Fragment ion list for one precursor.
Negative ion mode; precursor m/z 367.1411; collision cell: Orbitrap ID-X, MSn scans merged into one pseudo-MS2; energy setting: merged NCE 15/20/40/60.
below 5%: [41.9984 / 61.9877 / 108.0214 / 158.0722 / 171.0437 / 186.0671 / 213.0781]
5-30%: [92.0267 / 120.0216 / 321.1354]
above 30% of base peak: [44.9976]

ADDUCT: [M+HCOO]-
PRECURSOR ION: C19H19N4O4-
NEUTRAL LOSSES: CH2O2 (formic acid from the adduct) to 321.1354
FORMULA: C18H18N4O2
SMILES: c1ncc(CNC(=O)c2ccc(OC)cc2)cc1-c1cnn(C)c1
